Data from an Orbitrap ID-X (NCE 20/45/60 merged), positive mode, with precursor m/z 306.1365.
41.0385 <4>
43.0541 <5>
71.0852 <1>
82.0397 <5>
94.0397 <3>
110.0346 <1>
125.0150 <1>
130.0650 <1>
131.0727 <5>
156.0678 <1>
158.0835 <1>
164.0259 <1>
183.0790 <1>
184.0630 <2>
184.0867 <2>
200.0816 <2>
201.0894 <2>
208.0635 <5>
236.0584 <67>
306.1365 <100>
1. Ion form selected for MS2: [M+H]+
2. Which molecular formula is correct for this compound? C16H20ClN3O
3. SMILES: Cc1c(Cl)cccc1-n1ccnc(NCCC(C)C)c1=O
